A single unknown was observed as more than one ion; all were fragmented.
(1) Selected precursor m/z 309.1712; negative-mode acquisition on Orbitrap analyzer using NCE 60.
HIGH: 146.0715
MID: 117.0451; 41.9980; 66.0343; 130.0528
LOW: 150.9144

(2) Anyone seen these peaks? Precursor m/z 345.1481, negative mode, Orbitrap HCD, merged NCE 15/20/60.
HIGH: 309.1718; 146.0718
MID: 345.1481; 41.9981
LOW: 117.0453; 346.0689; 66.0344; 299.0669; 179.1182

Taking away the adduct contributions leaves 310.1785 from 309.1712 as [M-H]-, 310.1787 from 345.1481 as [M+Cl]-.
- Give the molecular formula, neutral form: C18H22N4O
- What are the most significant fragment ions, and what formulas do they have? from the [M+Cl]- precursor, 309.1718 C18H21N4O-; 146.0718 C8H8N3-; 117.0453 C7H5N2-; 66.0344 C4H4N-; 41.9981 CNO-
- What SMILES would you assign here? CC(C)CC(C(=O)NCc1nc2ccccc2[nH]1)n1cccc1
- Known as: N-(1H-benzimidazol-2-ylmethyl)-4-methyl-2-(1H-pyrrol-1-yl)pentanamide
